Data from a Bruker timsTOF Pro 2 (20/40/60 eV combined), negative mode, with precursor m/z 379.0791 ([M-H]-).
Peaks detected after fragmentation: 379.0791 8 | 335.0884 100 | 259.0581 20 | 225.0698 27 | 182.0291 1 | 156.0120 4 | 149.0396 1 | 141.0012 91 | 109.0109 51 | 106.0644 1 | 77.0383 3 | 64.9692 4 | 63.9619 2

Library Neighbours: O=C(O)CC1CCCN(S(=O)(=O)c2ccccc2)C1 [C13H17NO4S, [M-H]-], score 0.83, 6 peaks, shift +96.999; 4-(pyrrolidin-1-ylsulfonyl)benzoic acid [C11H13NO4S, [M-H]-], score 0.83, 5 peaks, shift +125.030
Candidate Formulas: C17H20N2O4S2 (-0.2 ppm), C16H23F2O2PS2 (+4.9 ppm), C13H16N8O2S2 (+6.9 ppm), C12H12N8O7 (+9.2 ppm); 170 CHNOPSFCl formulas within 10 ppm
Formula: C17H20N2O4S2
Fragments: 335.0884 C16H19N2O2S2-; 259.0581 C10H15N2O2S2-; 225.0698 C10H13N2O2S-; 141.0012 C6H5O2S-; 109.0109 C6H5S-
Smiles: Cc1sc(C(=O)O)cc1CN1CCN(S(=O)(=O)c2ccccc2)CC1
